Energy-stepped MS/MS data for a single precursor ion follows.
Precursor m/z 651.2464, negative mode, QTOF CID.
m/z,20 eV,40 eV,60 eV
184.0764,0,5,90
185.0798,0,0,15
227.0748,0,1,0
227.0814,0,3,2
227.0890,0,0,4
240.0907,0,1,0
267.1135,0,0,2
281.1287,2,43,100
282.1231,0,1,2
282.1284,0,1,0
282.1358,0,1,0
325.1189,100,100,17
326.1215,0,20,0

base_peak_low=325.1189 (C18H17N2O4-); base_peak_high=281.1287 (C17H17N2O2-)
{"adduct": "[2M-H]-", "formula": "C18H18N2O4", "smiles": "COc1ccc(-c2cncc(C(=O)N3CCC(C(=O)O)C3)c2)cc1"}
